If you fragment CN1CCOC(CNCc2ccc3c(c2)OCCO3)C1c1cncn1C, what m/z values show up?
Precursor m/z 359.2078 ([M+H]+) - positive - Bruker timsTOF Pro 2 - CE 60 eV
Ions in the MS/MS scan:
large, >30%: m/z 149.060 [C9H9O2+]
medium, 5-30%: m/z 83.061 [C4H7N2+], 123.045 [C7H7O2+], 112.076 [C6H10NO+], 121.065 [C8H9O+], 100.076 [C5H10NO+], 125.071 [C6H9N2O+]
small, <5%: m/z 77.039 [C6H5+], 105.034 [C7H5O+], 93.071 [C7H9+], 131.050 [C9H7O+], 91.055 [C7H7+]
CCS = 177.8
